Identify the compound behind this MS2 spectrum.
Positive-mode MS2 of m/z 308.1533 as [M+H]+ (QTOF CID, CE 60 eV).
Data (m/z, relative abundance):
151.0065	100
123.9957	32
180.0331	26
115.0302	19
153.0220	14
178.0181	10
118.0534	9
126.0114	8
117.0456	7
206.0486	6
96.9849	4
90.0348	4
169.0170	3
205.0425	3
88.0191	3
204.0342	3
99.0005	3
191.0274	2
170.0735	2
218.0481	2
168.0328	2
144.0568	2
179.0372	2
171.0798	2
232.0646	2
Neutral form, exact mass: 307.1451. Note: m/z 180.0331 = C8H7ClN3+. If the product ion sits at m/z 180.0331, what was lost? C8H16O. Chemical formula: C16H22ClN3O. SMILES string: Cc1c(Cl)cnc(N2CCC(C(C)(C)C)C(O)C2)c1C#N.
